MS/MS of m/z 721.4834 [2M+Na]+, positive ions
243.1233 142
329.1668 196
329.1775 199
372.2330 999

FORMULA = C18H31N5O2
SMILES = COCC1(CNC(=O)NC2CCCN(c3cc(C)nn3C)C2)CCC1
INSTRUMENT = Bruker timsTOF Pro 2
COLLISION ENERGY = 60 eV
CCS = 262.4
